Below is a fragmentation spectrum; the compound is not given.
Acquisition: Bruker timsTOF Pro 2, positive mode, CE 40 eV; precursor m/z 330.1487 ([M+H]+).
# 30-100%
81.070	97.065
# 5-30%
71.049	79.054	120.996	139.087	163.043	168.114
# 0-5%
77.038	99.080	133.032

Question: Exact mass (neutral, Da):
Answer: 329.1409
Question: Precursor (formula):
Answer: C14H24N3O4S+
Question: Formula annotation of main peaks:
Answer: 163.043 C6H11O3S+; 120.996 C3H5O3S+; 97.065 C6H9O+; 81.070 C6H9+; 79.054 C6H7+
Question: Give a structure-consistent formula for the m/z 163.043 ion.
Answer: C6H11O3S+
Question: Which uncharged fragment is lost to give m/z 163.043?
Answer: C8H13N3O
Question: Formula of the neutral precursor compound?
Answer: C14H23N3O4S
Question: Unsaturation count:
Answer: 5
Question: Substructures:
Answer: sulfonamide, piperidine
Question: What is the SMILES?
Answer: Cc1noc(C2CCCN(S(=O)(=O)CCC3CCCO3)C2)n1
